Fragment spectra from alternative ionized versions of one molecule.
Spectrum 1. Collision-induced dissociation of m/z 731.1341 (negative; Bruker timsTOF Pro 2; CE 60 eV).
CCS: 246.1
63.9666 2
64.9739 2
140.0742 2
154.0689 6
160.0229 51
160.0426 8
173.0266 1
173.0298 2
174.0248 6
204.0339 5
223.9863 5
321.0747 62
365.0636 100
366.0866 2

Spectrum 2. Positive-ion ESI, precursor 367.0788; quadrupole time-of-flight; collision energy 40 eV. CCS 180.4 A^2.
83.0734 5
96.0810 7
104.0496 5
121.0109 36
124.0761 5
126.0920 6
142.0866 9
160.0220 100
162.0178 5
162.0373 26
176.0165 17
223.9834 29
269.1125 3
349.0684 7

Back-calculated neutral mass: 366.0707 from 731.1341 as [2M-H]-; 366.0715 from 367.0788 as [M+H]+.
formula: C16H18N2O4S2
fragments: from the [2M-H]- precursor, 365.0636 C16H17N2O4S2-, 204.0339 C7H10NO4S-, 160.0426 C6H10NO2S-, 160.0229 C9H6NS-
smiles: O=C(O)CC1CCCN(S(=O)(=O)c2csc(-c3ccccc3)n2)C1
